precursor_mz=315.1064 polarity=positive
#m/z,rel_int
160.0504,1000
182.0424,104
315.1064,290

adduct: [M+H]+
neutral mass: 314.0991
candidate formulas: C13H13F3N4O2 (+0.2 ppm), C10H23ClN4OS2 (-3.4 ppm), C9H15N8O3P (-4.3 ppm); 28 CHNOPSFCl formulas within 5 ppm
formula: C13H13F3N4O2
fragments: 182.0424 C6H7F3NO2+; 160.0504 C8H6N3O+
groups: amide; pyridine; morpholine; pyrazole; trifluoromethyl
smiles: Nc1ccn2ncc(C(=O)N3CCOC(C(F)(F)F)C3)c2c1
instrument: Orbitrap ID-X
collision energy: NCE 20%
